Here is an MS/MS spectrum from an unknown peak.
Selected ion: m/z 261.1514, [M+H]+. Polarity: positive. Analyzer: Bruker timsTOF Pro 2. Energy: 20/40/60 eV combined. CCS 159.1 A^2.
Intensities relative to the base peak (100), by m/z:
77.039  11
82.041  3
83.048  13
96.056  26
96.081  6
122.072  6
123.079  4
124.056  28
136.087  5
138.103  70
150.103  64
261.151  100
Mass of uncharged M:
260.1437
Annotated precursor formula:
C14H18FN4+
Assign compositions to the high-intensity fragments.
150.103 C8H12N3+, 138.103 C7H12N3+, 136.087 C7H10N3+, 124.056 C7H7FN+, 122.072 C6H8N3+, 96.056 C4H6N3+, 83.048 C3H5N3+, 77.039 C6H5+
Fragment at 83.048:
C3H5N3+
Which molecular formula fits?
C14H17FN4
Substructure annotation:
aniline nitrogen, benzene ring, aryl fluoride
SMILES:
c1(F)ccccc1NCc1nnc2n1CCCCC2
